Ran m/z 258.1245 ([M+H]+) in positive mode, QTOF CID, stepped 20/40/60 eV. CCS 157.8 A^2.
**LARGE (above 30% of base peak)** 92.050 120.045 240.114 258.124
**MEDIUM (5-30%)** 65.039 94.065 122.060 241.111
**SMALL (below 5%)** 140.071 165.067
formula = C14H15N3O2
smiles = n1cc(C(=O)Nc2nc(C)ccc2OC)ccc1C
